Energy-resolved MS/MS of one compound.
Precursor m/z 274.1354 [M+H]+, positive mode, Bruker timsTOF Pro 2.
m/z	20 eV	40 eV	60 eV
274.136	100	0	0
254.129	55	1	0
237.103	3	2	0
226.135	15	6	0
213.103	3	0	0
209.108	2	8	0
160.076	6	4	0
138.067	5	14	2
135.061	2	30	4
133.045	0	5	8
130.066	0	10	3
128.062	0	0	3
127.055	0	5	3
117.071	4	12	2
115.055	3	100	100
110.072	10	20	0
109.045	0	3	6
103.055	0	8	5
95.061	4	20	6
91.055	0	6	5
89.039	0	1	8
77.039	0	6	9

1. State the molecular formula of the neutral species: C15H16FN3O
2. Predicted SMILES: Cc1n[nH]c(C)c1NC(=O)C1CC1(F)c1ccccc1
